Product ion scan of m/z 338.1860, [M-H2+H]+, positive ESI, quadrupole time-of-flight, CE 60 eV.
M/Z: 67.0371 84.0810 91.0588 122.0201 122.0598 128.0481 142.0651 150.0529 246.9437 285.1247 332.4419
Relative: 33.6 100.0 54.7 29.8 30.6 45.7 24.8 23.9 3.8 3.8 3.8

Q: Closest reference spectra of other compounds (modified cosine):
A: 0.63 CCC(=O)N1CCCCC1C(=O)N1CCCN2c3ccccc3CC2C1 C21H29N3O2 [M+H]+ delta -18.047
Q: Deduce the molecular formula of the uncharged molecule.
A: C20H25N3O2
Q: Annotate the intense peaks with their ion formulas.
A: 150.0529 C8H8NO2+; 142.0651 C10H8N+; 128.0481 C9H6N+; 122.0598 C7H8NO+; 84.0810 C5H10N+
Q: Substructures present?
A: amide, tertiary amine, benzene ring, pyrrolidine
Q: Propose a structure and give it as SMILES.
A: O=C(Nc1cccc(CCN2CCCC2)c1)c1coc(C2CCC2)n1
Q: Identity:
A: 2-cyclobutyl-N-{3-[2-(pyrrolidin-1-yl)ethyl]phenyl}-1,3-oxazole-4-carboxamide
